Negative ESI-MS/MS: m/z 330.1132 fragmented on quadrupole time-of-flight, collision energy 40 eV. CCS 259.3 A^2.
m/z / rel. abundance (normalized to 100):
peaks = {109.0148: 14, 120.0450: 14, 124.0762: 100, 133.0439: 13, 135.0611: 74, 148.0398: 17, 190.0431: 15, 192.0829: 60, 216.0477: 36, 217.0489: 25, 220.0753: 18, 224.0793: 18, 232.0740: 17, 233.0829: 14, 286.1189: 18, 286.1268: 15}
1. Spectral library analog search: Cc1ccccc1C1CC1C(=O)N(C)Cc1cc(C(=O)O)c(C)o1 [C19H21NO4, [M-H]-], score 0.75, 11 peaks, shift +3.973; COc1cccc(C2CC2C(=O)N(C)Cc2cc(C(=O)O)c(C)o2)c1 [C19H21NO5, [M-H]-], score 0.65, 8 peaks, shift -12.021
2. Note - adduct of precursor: [M-H]-
3. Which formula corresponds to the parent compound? C18H18FNO4
4. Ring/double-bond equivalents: 10
5. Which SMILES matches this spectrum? OC(=O)c1cc(CN(C)C(=O)C2CC2c2ccc(F)cc2)oc1C
